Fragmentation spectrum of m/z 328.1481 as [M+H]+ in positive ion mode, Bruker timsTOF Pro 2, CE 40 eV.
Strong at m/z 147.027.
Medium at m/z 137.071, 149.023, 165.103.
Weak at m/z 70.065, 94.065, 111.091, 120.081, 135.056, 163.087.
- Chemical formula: C18H21N3OS
- Identify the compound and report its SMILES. O=C(NCc1csc2ccccc12)N1CCC(N2CC=CC2)C1
